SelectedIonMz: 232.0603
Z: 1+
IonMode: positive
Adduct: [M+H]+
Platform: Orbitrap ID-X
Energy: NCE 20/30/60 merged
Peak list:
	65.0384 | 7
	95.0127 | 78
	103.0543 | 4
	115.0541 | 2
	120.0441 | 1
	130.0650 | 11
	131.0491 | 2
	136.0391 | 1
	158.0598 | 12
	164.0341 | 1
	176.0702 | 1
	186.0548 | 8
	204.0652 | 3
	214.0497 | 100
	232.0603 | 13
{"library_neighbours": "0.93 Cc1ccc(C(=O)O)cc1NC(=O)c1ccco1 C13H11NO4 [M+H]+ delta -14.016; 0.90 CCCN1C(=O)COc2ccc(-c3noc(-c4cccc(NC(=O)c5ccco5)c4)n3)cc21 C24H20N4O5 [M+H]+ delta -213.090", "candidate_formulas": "C12H9NO4 (-0.6 ppm), C7H10ClN5O2 (+3.1 ppm), C5H15ClN3O3P (-4.0 ppm), C7H12F3NO2S (-4.6 ppm); 7 CHNOPSFCl formulas within 5 ppm", "formula": "C12H9NO4", "fragments": "214.0497 C12H8NO3+; 204.0652 C11H10NO3+; 186.0548 C11H8NO2+; 158.0598 C10H8NO+; 95.0127 C5H3O2+", "smiles": "O=C(O)c1cccc(NC(=O)c2ccco2)c1", "name": "3-(furan-2-amido)benzoic acid"}
